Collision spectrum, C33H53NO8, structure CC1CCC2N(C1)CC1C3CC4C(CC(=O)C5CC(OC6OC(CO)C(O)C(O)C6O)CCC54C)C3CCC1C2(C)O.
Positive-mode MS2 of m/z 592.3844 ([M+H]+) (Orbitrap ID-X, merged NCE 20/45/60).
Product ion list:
96.080 2
98.096 2
138.127 46
412.321 6
574.373 100
592.384 99
